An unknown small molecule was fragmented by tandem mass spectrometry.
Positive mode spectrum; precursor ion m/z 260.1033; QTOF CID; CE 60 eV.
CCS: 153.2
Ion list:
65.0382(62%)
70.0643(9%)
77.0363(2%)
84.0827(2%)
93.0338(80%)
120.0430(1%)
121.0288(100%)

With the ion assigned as [M+H]+, the free molecule has mass 260.1033 - 1.0073 = 259.0960.
The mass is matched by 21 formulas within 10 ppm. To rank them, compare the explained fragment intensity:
C13H13N3O3 +1.3 ppm, 100%
C10H14FN3O4 -3.1 ppm, 100%
C7H14N7O2P +5.3 ppm, 100%
Rather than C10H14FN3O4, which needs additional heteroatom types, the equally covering C13H13N3O3 is selected (+1.3 ppm, RDBE 9).
Product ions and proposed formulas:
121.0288 C7H5O2+, loss of C6H9N3O
93.0338 C6H5O+, loss of C7H9N3O2
70.0643 C4H8N+, loss of C9H6N2O3
65.0382 C5H5+, loss of C8H9N3O3
The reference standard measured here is 2-hydroxy-N-[1-(1,2,4-oxadiazol-3-yl)cyclobutyl]benzamide, C13H13N3O3, O=C(NC1(c2ncon2)CCC1)c1ccccc1O.
